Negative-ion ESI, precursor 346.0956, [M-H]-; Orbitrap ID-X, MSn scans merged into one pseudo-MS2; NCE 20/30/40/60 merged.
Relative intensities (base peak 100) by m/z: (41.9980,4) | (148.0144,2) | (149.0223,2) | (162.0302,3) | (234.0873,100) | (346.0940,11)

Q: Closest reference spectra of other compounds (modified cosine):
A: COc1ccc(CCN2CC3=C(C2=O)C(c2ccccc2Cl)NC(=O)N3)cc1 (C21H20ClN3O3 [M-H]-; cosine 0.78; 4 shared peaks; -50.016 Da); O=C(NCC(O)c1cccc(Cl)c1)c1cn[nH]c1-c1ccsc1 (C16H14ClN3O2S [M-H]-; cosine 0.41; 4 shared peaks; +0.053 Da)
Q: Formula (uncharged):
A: C17H18ClN3O3
Q: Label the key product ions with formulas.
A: 234.0873 C11H12N3O3-, 41.9980 CNO-
Q: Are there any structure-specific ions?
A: 41.9980 = cyanate
Q: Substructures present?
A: lactam; urea; benzene ring; aryl chloride
Q: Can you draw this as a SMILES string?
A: O=C1NC2=C(C(=O)N(CC3CCCO3)C2)C(c2ccccc2Cl)N1
